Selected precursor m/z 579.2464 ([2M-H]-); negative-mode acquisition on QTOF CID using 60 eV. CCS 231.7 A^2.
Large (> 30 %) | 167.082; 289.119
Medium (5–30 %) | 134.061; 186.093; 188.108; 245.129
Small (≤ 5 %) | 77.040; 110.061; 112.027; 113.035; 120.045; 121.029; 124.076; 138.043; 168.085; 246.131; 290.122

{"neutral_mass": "290.1267", "precursor_ion": "C30H35N4O8-", "fragments": "289.119 C15H17N2O4-; 245.129 C14H17N2O2-; 188.108 C12H14NO-; 167.082 C8H11N2O2-; 134.061 C8H8NO-", "formula": "C15H18N2O4", "rdbe": "8", "groups": "carboxylic acid; amide; benzene ring; piperidine", "smiles": "CNC(=O)C1CCCCN1C(=O)c1ccc(C(=O)O)cc1"}
